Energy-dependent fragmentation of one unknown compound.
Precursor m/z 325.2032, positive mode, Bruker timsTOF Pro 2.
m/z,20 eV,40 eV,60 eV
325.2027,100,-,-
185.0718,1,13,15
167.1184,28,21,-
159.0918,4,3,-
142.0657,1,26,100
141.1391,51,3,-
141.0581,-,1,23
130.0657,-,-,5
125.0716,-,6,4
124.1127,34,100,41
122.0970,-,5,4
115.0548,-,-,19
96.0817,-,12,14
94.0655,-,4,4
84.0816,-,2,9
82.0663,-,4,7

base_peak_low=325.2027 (C19H25N4O+); base_peak_high=142.0657 (C10H8N+)
- Precursor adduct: [M+H]+
- Main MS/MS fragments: 185.0718 C11H9N2O+, 167.1184 C9H15N2O+, 142.0657 C10H8N+, 141.1391 C8H17N2+, 141.0581 C10H7N+, 124.1127 C8H14N+, 96.0817 C6H10N+
- Which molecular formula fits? C19H24N4O
- Structure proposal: C=CCN1CCC(NC(=O)NCc2ccc3ncccc3c2)CC1
